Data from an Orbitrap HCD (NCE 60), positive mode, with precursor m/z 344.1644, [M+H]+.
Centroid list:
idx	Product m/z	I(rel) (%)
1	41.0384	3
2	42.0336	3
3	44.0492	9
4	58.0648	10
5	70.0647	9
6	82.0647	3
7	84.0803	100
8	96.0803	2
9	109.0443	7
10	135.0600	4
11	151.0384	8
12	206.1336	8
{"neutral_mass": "343.1584", "formula": "C20H22FNO3", "groups": "tertiary amine; benzene ring; piperidine; aryl fluoride", "name": "N-Methylparoxetine", "smiles": "CN1CCC(c2ccc(F)cc2)C(COc2ccc3c(c2)OCO3)C1"}
